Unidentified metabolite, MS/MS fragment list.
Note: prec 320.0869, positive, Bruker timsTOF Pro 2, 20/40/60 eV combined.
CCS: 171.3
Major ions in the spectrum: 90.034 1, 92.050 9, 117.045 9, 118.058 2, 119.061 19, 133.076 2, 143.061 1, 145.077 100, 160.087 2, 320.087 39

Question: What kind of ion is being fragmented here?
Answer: [M+H]+
Question: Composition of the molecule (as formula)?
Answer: C15H14FN3O2S
Question: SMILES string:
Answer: Cc1cccc2nc(CNS(=O)(=O)c3ccc(F)cc3)cn12
